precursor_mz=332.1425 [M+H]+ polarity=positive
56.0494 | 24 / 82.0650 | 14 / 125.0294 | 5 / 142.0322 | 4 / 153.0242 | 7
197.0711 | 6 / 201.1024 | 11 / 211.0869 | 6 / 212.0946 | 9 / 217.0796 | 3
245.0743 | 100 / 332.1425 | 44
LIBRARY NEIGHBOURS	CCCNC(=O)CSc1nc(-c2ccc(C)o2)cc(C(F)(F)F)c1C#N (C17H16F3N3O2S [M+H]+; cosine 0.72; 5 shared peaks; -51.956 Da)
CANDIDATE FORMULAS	C17H21N3O2S (-0.7 ppm), C14H19F2N3O4 (+2.6 ppm), C12H24F3N3S2 (-3.5 ppm), C10H24ClFN5O2P (+3.6 ppm); 26 CHNOPSFCl formulas within 5 ppm
FORMULA	C17H21N3O2S
PRECURSOR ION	C17H22N3O2S+
NEUTRAL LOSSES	C4H9NO (morpholine) to 245.0743
SMILES	S=C(Cc1c(C)n(C)n(-c2ccccc2)c1=O)N1CCOCC1
NAME	1,5-dimethyl-4-[2-(4-morpholinyl)-2-thioxoethyl]-2-phenyl-1,2-dihydro-3H-pyrazol-3-one
INSTRUMENT	Orbitrap ID-X
COLLISION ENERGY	NCE 20/30/60 merged
